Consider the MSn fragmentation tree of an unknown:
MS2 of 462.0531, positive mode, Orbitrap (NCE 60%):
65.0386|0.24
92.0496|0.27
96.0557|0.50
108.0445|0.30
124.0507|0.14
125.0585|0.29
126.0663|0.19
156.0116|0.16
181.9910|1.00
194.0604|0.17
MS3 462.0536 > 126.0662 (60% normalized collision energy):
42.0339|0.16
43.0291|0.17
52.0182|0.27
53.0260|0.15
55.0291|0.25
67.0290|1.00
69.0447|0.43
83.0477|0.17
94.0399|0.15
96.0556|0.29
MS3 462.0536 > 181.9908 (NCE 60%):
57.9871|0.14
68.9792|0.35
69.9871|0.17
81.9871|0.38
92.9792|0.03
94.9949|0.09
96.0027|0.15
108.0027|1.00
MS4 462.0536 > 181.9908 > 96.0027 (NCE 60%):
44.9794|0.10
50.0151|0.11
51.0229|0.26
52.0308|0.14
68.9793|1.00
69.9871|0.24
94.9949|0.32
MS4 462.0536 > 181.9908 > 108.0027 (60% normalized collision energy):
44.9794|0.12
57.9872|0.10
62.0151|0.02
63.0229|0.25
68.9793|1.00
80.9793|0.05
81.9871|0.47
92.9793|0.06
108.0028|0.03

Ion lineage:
C18H16N5O6S2+ -(C13H8N2O5S2)-> C5H8N3O+
C18H16N5O6S2+ -(C11H12N4O3S)-> C7H4NO3S+ -(C2NO3)-> C5H4S+
C18H16N5O6S2+ -(C11H12N4O3S)-> C7H4NO3S+ -(CNO3)-> C6H4S+
Which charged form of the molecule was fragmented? [M+H]+. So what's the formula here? C18H15N5O6S2. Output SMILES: COc1nccnc1NS(=O)(=O)c1ccc(NC(=O)C=Cc2ccc([N+](=O)[O-])s2)cc1. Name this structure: Necrosulfonamide.
